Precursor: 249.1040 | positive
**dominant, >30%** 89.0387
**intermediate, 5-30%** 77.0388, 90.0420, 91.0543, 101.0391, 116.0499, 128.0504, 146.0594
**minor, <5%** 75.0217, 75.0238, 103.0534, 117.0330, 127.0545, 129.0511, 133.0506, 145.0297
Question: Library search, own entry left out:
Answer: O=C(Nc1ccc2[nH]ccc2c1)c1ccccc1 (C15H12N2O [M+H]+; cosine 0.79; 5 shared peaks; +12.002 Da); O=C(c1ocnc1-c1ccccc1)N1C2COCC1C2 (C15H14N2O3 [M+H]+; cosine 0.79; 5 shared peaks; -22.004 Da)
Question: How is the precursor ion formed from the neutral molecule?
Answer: [M+H]+
Question: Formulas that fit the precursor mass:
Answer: C13H13FN2O2 (+2.5 ppm), C10H17ClF4 (+5.0 ppm), C16H12N2O (+7.1 ppm), C6H10F2N8O (+8.7 ppm); 17 CHNOPSFCl formulas within 10 ppm
Question: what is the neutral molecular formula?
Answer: C13H13FN2O2
Question: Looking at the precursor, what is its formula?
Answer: C13H14FN2O2+
Question: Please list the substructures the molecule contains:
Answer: amide, lactam, benzene ring
Question: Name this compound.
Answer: 4-(3-fluoroazetidine-1-carbonyl)-1,2,3,4-tetrahydroisoquinolin-1-one
Question: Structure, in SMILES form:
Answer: O=C1NCC(C(=O)N2CC(F)C2)c2ccccc21
Question: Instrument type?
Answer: Bruker timsTOF Pro 2
Question: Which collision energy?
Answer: 60 eV
Question: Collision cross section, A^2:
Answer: 153.6
